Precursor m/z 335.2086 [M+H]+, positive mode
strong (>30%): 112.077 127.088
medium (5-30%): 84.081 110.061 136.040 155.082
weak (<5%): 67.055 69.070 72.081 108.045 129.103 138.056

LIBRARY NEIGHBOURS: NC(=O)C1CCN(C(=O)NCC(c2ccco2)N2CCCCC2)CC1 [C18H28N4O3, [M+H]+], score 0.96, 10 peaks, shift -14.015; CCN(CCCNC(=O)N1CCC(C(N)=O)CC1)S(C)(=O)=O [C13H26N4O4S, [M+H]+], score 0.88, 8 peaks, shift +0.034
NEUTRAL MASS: 334.2005
FORMULA: C17H26N4O3
PRECURSOR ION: C17H27N4O3+
FRAGMENTS: 127.088 C6H11N2O+, 112.077 C6H10NO+, 110.061 C6H8NO+
SMILES: N1(C(CNC(=O)N2CCC(C(N)=O)CC2)c2ccco2)CCCC1
INSTRUMENT: Bruker timsTOF Pro 2
COLLISION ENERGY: 40 eV
CCS: 176.9
